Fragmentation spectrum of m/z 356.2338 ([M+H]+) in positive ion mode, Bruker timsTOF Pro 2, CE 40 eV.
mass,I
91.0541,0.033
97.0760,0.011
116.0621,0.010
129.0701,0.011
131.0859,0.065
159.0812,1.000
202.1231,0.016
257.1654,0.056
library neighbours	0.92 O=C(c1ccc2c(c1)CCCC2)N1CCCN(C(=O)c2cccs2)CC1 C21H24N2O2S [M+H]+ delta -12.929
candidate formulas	C14H29N9S (-0.4 ppm), C13H31ClFN7O (+0.7 ppm), C15H35Cl2N5 (-1.2 ppm), C21H29N3O2 (+1.5 ppm); 32 CHNOPSFCl formulas within 10 ppm
formula	C21H29N3O2
groups	amide, tertiary amine, benzene ring, piperazine, pyrrolidine
smiles	O=C(CN1CCN(C(=O)c2ccc3c(c2)CCCC3)CC1)N1CCCC1
name	1-(pyrrolidin-1-yl)-2-[4-(5,6,7,8-tetrahydronaphthalene-2-carbonyl)piperazin-1-yl]ethan-1-one
